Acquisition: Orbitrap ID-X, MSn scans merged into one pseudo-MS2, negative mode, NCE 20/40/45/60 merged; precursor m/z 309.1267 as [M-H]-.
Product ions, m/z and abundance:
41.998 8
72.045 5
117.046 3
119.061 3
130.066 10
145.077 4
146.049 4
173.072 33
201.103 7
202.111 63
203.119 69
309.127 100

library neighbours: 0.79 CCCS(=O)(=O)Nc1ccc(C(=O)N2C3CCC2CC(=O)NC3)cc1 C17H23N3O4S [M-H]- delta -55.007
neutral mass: 310.1351
candidate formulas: C9H23N6O2PS (-0.3 ppm), C14H24ClFO4 (-2.4 ppm), C13H24F2N2S2 (-3.0 ppm), C15H22N2O3S (-3.7 ppm); 19 CHNOPSFCl formulas within 5 ppm
formula: C15H22N2O3S
fragments: 203.119 C12H15N2O-, 202.111 C12H14N2O-, 173.072 C10H9N2O-, 130.066 C9H8N-, 41.998 CNO-
diagnostic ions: 41.998 = cyanate
groups: amide; aniline nitrogen; sulfonamide; benzene ring
smiles: CCC(=O)N1CCCc2cc(NS(=O)(=O)C(C)C)ccc21
